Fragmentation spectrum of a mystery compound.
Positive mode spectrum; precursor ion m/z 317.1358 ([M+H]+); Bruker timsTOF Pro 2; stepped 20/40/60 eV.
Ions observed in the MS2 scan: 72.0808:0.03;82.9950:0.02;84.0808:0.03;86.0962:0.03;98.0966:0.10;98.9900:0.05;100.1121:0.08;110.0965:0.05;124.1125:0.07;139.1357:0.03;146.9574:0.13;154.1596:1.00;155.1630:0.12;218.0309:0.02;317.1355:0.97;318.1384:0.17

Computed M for [M+H]+: 317.1358 - 1.0073 = 316.1285
Considering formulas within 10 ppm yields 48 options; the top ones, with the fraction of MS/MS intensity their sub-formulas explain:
C13H24Cl2F2N2 +0.2 ppm, 75%
C10H21FN2O8 +1.0 ppm, 75%
C14H24N2O2S2 +1.9 ppm, 85%
C11H20ClF3N4O +2.4 ppm, 74%
C10H20F3N4O2P +2.9 ppm, 74%
Fragment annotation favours C14H24N2O2S2, with a +1.9 ppm error and RDBE of 4.
Peak-by-peak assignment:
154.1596 C10H20N+, loss of C4H5NO2S2
146.9574 C4H3O2S2+, loss of C10H22N2
139.1357 C9H17N+, loss of C5H8NO2S2
124.1125 C8H14N+, loss of C6H11NO2S2
110.0965 C7H12N+, loss of C7H13NO2S2
100.1121 C6H14N+, loss of C8H11NO2S2
98.0966 C6H12N+, loss of C8H13NO2S2
86.0962 C5H12N+, loss of C9H13NO2S2
72.0808 C4H10N+, loss of C10H15NO2S2
Which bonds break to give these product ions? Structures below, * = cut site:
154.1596 *C(C)(C)CN1CCCCCC1
146.9574 *S(=O)(=O)c1cccs1
110.0965 *CN1CCCCCC1
100.1121 *N1CCCCCC1
We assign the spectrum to N-[1-(azepan-1-yl)-2-methylpropan-2-yl]thiophene-2-sulfonamide, formula C14H24N2O2S2, SMILES CC(C)(CN1CCCCCC1)NS(=O)(=O)c1cccs1.
